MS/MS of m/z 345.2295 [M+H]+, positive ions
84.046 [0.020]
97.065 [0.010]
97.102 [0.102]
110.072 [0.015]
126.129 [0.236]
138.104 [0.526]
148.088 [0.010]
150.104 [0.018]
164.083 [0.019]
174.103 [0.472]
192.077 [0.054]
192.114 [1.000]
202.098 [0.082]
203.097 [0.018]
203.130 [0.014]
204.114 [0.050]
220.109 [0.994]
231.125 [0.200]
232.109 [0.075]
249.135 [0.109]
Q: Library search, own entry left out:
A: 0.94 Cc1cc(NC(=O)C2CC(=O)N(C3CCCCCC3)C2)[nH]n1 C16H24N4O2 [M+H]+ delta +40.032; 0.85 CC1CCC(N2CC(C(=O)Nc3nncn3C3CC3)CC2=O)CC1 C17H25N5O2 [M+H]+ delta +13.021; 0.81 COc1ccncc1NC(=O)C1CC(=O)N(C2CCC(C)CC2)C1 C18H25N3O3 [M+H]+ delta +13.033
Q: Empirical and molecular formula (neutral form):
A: C19H28N4O2
Q: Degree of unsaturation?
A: 8
Q: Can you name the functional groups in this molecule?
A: amide, lactam, pyrazole
Q: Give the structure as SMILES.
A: Cc1c(C2CC2)n[nH]c1NC(=O)C1CC(=O)N(C2CCCCCC2)C1
Q: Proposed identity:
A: 1-cycloheptyl-N-(3-cyclopropyl-4-methyl-1H-pyrazol-5-yl)-5-oxopyrrolidine-3-carboxamide
Q: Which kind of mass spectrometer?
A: Bruker timsTOF Pro 2
Q: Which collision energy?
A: 40 eV
Q: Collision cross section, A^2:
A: 191.1
